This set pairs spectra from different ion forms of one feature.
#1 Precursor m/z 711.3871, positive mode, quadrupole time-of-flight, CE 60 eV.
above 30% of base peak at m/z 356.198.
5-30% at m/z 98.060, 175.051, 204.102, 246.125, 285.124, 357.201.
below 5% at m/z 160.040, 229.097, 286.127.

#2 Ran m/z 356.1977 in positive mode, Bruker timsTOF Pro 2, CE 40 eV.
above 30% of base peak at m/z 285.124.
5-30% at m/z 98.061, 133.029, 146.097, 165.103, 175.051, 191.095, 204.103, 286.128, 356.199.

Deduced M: 355.1899 from 711.3871 as [2M+H]+; 355.1904 from 356.1977 as [M+H]+.
{"formula": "C20H25N3O3", "fragments": "from the [M+H]+ precursor, 285.124 C16H17N2O3+, 204.103 C12H14NO2+, 175.051 C9H7N2O2+, 165.103 C9H13N2O+, 98.061 C5H8NO+", "smiles": "C1CCCC(c2nc(COc3ccc(C(=O)N4CCCC4)cc3)no2)C1", "name": "5-cyclohexyl-3-{[4-(pyrrolidine-1-carbonyl)phenoxy]methyl}-1,2,4-oxadiazole"}
